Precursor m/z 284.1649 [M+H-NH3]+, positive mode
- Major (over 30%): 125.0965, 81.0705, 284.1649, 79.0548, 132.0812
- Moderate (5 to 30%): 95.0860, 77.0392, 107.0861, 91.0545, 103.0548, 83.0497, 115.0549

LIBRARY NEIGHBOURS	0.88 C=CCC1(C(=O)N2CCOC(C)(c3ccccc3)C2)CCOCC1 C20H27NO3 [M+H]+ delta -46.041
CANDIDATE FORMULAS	C18H24N2O2 (+1.3 ppm), C13H27F3N2S (-1.8 ppm), C16H29O3P (-4.2 ppm), C17H29ClO2 (-4.8 ppm), C15H28N2O2S (-9.9 ppm); 17 CHNOPSFCl formulas within 10 ppm
FORMULA	C18H24N2O2
FRAGMENTS	132.0812 C9H10N+; 125.0965 C8H13O+; 95.0860 C7H11+; 81.0705 C6H9+; 79.0548 C6H7+
SMILES	NC1c2ccccc2CC1NC(=O)C1(C2CC2)CCOCC1
INSTRUMENT	Bruker timsTOF Pro 2
COLLISION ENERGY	20/40/60 eV combined
CCS	177.7
